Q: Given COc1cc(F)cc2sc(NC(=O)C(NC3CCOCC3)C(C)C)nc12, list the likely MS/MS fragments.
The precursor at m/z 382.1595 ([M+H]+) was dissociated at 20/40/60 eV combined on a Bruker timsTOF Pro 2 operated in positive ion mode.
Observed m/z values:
156.1389,100 (C9H18NO+)
382.1599,37 (C18H25FN3O3S+)
199.0339,32 (C8H8FN2OS+)
112.1125,31 (C7H14N+)
184.0105,10 (C7H5FN2OS+)
CCS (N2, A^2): 195.7
